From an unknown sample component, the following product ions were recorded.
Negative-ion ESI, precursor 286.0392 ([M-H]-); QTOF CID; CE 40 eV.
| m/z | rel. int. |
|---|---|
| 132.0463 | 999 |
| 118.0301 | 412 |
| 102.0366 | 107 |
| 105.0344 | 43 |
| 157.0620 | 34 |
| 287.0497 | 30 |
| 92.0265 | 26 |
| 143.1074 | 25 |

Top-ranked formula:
C14H10ClN3O2
Suggested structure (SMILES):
O=C(Cc1noc2ccccc12)Nc1ccc(Cl)cn1
